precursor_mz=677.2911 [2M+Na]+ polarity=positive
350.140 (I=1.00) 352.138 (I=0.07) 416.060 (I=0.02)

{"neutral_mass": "327.1504", "formula": "C16H25NO4S", "instrument": "Bruker timsTOF Pro 2", "collision_energy": "40 eV", "ccs": "268.3"}
